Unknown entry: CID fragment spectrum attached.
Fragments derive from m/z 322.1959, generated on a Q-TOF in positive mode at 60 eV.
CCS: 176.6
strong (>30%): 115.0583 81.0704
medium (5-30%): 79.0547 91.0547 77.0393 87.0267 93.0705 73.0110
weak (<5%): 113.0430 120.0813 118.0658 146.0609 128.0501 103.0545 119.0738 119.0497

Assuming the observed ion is [M+H]+, M is 322.1959 - 1.0073 = 321.1886 Da.
Taking C17H27N3OS from the 19 candidates at 10 ppm (+3.5 ppm error, RDBE 6).
Fragments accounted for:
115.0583 C6H11S+, loss of C11H17N3O
91.0547 C7H7+, loss of C10H21N3OS; benzyl/tropylium
81.0704 C6H9+, loss of C11H19N3OS
79.0547 C6H7+, loss of C11H21N3OS
77.0393 C6H5+, loss of C11H23N3OS; phenyl
Pieces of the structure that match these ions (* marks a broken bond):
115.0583 *CC1(C)CCCS1
79.0547 *c1ccc(*)cc1
77.0393 *c1ccc(*)cc1
Record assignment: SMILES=CN(C)Cc1ccc(CNC(=O)NCC2(C)CCCS2)cc1; formula=C17H27N3OS
